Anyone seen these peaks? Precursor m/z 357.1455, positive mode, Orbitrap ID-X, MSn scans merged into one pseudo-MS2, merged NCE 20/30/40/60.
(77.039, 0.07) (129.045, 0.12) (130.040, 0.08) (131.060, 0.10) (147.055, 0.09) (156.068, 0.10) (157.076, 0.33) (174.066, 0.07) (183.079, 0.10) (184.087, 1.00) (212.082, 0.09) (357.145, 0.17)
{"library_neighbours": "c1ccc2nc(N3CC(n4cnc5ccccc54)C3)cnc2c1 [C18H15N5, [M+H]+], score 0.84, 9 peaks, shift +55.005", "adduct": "[M+H]+", "neutral_mass": "356.1386", "candidate_formulas": "C20H24N2S2 (+0.4 ppm), C12H17F5N6O (-0.5 ppm), C20H16N6O (-0.9 ppm), C17H22F2N2O2S (+3.4 ppm), C9H19ClF2N10O (-5.0 ppm); 37 CHNOPSFCl formulas within 5 ppm", "formula": "C20H16N6O", "fragments": "212.082 C12H10N3O+, 184.087 C11H10N3+, 183.079 C11H9N3+, 157.076 C10H9N2+, 156.068 C10H8N2+, 131.060 C8H7N2+, 130.040 C7H4N3+, 129.045 C8H5N2+", "smiles": "O=c1ccc(-c2ccncc2)nn1C1CN(c2cnc3ccccc3n2)C1"}
